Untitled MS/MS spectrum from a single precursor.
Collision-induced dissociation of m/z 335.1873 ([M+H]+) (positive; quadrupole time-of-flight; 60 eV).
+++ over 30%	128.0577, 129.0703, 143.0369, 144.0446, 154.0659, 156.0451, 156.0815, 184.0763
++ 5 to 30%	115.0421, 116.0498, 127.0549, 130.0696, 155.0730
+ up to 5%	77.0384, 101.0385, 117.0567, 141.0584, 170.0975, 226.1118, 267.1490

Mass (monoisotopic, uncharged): 334.1794. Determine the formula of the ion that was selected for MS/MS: C20H23N4O+. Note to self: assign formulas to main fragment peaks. 184.0763 C12H10NO+, 156.0815 C11H10N+, 156.0451 C10H6NO+, 155.0730 C11H9N+, 154.0659 C11H8N+, 144.0446 C9H6NO+, 116.0498 C8H6N+, 115.0421 C8H5N+. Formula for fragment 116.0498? C8H6N+. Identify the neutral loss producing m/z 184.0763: C8H13N3. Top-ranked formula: C20H22N4O. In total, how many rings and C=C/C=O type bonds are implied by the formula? 12. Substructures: amide; benzene ring; indole; pyrrolidine; pyrazole. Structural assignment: C1CCC(Cn2cccn2)N1C(=O)c1cn(CC=C)c2ccccc12.
